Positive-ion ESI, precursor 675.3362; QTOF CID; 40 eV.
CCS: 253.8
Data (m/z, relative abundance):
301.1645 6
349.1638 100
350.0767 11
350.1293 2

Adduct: [2M+Na]+
Neutral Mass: 326.1743
Precursor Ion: C36H44N8NaO4+
Fragments: 349.1638 C18H22N4NaO2+
Formula: C18H22N4O2
Rdbe: 10
Groups: amide, benzene ring, pyrimidine
Smiles: CN(Cc1ccnc(N(C)C)n1)C(=O)C1CCc2ccccc2O1
